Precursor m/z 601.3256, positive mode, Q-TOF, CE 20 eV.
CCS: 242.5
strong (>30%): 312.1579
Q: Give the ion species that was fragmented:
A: [2M+Na]+
Q: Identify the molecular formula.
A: C17H23NO3
Q: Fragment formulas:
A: 312.1579 C17H23NNaO3+
